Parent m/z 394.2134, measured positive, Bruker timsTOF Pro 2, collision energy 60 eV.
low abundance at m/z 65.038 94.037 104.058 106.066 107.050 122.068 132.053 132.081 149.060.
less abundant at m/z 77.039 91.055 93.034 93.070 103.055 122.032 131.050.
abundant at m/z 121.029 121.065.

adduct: [M+H]+
neutral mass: 393.2052
precursor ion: C23H28N3O3+
formula: C23H27N3O3
smiles: CCOc1ccccc1C(=O)N1CCN(C2CCc3ccccc3NC2=O)CC1
name: 3-[4-(2-ethoxybenzoyl)piperazin-1-yl]-2,3,4,5-tetrahydro-1H-1-benzazepin-2-one
